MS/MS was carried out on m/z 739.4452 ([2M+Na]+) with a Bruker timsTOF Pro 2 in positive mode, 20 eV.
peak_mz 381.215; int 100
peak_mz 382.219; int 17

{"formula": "C21H30N2O3", "precursor_ion": "C42H60N4NaO6+", "fragments": "381.215 C21H30N2NaO3+"}
